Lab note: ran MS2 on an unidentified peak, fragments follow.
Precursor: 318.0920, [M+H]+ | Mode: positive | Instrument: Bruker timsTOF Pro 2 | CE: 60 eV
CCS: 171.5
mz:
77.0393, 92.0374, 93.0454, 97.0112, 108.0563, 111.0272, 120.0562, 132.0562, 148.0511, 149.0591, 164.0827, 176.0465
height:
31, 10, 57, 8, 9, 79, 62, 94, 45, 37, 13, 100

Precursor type [M+H]+; M(neutral) = 318.0920 - 1.0073 = 317.0847 Da.
Taking C15H15N3O3S from the 61 candidates at 10 ppm (+4.1 ppm error, RDBE 10).
Product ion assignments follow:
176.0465 C8H6N3O2+, loss of C7H10OS
164.0827 C8H10N3O+, loss of C7H6O2S
148.0511 C7H6N3O+, loss of C8H10O2S
132.0562 C7H6N3+, loss of C8H10O3S
120.0562 C6H6N3+, loss of C9H10O3S
111.0272 C6H7S+, loss of C9H9N3O3
97.0112 C5H5S+, loss of C10H11N3O3
Portions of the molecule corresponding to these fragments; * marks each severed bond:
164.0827 *c1cnc2c(cnn2C)c1OC
132.0562 *c1cnc2c(cnn2C)c1*
111.0272 *CCc1cccs1
97.0112 *Cc1cccs1
Spectrum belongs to 2-(thiophen-2-yl)ethyl 4-methoxy-1-methyl-1H-pyrazolo[3,4-b]pyridine-5-carboxylate (C15H15N3O3S); structure given as COc1c(C(=O)OCCc2cccs2)cnc2c1cnn2C.
